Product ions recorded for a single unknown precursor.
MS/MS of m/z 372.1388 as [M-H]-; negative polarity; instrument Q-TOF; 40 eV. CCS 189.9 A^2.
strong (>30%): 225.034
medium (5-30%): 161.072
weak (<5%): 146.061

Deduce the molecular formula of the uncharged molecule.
C19H23N3O3S
Annotation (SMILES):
C(NS(=O)(=O)c1ccc2c(c1)C(=O)NCC2)c1ccccc1CN(C)C
